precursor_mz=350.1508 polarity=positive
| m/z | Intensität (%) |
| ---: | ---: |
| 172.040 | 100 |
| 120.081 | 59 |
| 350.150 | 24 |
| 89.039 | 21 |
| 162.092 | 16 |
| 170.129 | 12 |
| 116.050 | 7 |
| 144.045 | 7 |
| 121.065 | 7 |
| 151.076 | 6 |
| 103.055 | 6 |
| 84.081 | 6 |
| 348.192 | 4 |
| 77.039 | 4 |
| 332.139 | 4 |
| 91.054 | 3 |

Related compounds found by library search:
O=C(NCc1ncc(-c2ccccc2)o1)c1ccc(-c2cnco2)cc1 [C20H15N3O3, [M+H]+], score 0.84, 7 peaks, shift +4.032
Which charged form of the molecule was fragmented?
[M+H]+
Best-fit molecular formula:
C20H19N3O3
Which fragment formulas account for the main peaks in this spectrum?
172.040 C10H6NO2+; 120.081 C8H10N+; 89.039 C7H5+
Canonical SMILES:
CC(=O)Nc1ccc(CCNC(=O)c2ccc(-c3cnco3)cc2)cc1
Which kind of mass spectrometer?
Bruker timsTOF Pro 2
Energy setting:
stepped 20/40/60 eV
Collision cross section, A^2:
181.3
